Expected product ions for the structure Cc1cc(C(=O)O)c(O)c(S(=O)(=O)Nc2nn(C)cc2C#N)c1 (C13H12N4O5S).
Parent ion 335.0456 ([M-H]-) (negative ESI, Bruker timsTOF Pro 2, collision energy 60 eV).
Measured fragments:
90.010 286
92.026 225
105.035 84
106.032 999
107.051 802
119.036 306
121.052 68
122.037 964
150.032 100
259.029 41
Ion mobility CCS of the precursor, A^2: 171.3
